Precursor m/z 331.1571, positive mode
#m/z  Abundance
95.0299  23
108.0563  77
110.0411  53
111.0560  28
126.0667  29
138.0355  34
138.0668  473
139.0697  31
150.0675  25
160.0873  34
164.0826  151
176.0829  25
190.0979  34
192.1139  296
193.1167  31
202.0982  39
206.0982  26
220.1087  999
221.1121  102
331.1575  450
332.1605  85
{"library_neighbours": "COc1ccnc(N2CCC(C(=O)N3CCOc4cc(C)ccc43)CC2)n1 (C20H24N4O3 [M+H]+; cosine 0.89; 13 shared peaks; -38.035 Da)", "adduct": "[M+H]+", "candidate_formulas": "C16H26O5S (-0.8 ppm), C17H19FN4O2 (+1.9 ppm), C13H24F2O7 (+2.5 ppm), C15H24FN2O3P (-3.1 ppm), C11H24ClFN4O4 (+8.5 ppm); 50 CHNOPSFCl formulas within 10 ppm", "formula": "C17H19FN4O2", "fragments": "220.1087 C11H14N3O2+; 190.0979 C10H12N3O+; 110.0411 C6H5FN+", "smiles": "COc1nccnc1N1CCC(C(=O)Nc2cccc(F)c2)CC1", "instrument": "Bruker timsTOF Pro 2", "collision_energy": "stepped 20/40/60 eV", "ccs": "176.1"}
